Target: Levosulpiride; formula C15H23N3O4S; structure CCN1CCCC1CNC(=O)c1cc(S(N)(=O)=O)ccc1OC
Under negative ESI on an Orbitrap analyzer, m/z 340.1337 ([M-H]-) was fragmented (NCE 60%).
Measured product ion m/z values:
61.9700 (16, NOS-), 79.9805 (100, H2NO2S-), 92.0500 (9, C6H6N-), 139.9926 (7), 156.0115 (69), 183.0113 (7, C8H7O3S-)
